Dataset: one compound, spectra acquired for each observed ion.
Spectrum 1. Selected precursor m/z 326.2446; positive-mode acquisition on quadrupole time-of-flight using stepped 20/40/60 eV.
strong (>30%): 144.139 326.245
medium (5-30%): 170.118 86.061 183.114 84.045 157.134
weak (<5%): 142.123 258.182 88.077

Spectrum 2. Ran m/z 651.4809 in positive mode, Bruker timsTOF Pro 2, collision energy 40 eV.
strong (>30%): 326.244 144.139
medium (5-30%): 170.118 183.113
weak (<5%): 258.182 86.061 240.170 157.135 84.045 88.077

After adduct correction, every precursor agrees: 325.2373 from 326.2446 as [M+H]+; 325.2368 from 651.4809 as [2M+H]+.
{"formula": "C17H31N3O3", "fragments": "from the [2M+H]+ precursor, 326.244 C17H32N3O3+, 258.182 C12H24N3O3+, 183.113 C9H15N2O2+, 170.118 C9H16NO2+, 144.139 C8H18NO+", "smiles": "CCCN1CC(CNC(=O)N2CCCOC(C(C)C)C2)CC1=O", "name": "N-[(5-oxo-1-propylpyrrolidin-3-yl)methyl]-2-(propan-2-yl)-1,4-oxazepane-4-carboxamide"}
